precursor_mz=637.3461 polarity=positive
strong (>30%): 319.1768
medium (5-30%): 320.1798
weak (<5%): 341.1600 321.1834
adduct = [2M+H]+
neutral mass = 318.1692
formula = C16H22N4O3
fragments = 319.1768 C16H23N4O3+
instrument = Bruker timsTOF Pro 2
collision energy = 20 eV
ccs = 246.6
